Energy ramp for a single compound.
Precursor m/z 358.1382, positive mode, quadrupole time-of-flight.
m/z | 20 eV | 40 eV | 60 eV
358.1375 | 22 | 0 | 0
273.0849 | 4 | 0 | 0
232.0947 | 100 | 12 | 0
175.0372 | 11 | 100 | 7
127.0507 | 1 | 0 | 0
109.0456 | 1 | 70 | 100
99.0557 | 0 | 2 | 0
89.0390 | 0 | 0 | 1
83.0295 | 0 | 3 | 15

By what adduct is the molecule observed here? [M+H]+. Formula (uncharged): C16H18F3N3O3. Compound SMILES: c1(C)cc(NC(=O)C(CC)NCc2ccccc2OC(F)(F)F)no1.
